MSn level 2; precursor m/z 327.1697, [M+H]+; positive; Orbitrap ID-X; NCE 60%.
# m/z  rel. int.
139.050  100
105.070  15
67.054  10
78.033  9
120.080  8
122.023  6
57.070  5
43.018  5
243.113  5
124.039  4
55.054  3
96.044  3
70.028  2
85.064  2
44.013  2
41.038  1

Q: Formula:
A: C19H22N2O3
Q: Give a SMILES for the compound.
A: CC(NC(=O)c1ccc(OC2CCOCC2)nc1)c1ccccc1
